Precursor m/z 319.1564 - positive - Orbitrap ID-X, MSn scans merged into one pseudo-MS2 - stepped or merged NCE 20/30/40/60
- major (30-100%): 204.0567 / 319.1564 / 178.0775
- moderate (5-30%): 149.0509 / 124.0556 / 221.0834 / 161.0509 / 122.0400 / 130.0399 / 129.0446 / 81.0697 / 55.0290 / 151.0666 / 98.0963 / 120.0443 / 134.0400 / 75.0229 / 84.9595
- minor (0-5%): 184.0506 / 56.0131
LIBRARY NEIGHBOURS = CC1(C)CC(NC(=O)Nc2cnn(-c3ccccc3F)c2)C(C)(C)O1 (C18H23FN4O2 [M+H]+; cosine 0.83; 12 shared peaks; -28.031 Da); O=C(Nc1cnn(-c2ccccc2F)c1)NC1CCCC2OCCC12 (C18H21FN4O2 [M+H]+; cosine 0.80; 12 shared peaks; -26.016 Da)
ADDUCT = [M+H]+
FORMULA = C16H19FN4O2
SMILES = O=C(Nc1cnn(-c2ccccc2F)c1)NC1CCC(O)CC1
